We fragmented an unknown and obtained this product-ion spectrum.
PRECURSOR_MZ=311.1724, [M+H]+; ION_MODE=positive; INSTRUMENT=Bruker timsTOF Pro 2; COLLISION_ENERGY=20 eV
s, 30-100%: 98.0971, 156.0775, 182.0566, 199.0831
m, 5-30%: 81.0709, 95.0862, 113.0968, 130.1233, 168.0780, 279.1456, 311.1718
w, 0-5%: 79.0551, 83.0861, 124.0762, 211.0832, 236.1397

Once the [M+H]+ adduct is accounted for, M = 311.1724 - 1.0073 = 310.1651 Da.
With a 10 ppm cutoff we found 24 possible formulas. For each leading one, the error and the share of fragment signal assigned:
C12H27N2O5P -2.0 ppm, 98%
C14H22N4O4 +3.3 ppm, 100%
C12H24F2N4OS +4.0 ppm, 100%
Rather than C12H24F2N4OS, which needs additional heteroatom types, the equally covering C14H22N4O4 is selected (+3.3 ppm, RDBE 6).
Here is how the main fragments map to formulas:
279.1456 C13H19N4O3+, loss of methanol (CH4O)
199.0831 C7H11N4O3+, loss of C7H12O
182.0566 C7H8N3O3+, loss of C7H15NO
156.0775 C6H10N3O2+, loss of C8H13NO2
98.0971 C6H12N+, loss of C8H11N3O4
The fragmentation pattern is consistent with C(CC1(CNC(=O)Nc2cc(C(=O)OC)n(C)n2)CC1)OC, formula C14H22N4O4.
